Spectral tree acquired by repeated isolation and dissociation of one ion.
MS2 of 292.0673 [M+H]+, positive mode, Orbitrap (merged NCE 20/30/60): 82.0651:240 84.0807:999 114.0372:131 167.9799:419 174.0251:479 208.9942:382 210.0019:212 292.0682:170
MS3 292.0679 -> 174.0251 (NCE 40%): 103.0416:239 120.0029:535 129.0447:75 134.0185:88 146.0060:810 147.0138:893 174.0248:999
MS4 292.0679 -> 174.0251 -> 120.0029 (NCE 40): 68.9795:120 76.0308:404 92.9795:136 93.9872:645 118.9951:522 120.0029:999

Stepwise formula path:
C14H15ClN3S+ -(C5H9ClN)-> C9H6N2S+ -(C2H2N2)-> C7H4S+
Q: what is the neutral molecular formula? C14H14ClN3S
What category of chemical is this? Azoles / Thiazoles
Give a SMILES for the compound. Clc1ccc(-c2csc(NN=C3CCCC3)n2)cc1
Name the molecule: CPTH2
